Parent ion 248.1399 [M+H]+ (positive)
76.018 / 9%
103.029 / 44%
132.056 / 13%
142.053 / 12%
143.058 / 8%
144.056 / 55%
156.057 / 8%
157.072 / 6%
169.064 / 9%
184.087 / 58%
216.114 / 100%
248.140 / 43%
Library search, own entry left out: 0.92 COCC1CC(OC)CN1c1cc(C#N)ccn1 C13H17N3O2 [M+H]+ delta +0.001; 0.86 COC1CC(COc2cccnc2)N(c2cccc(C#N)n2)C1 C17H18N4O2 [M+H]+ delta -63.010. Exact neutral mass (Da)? 247.1321. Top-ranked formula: C13H17N3O2. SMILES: COCC1CC(OC)CN1c1ccc(C#N)cn1. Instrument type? Bruker timsTOF Pro 2. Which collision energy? 20/40/60 eV combined. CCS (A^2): 156.4.
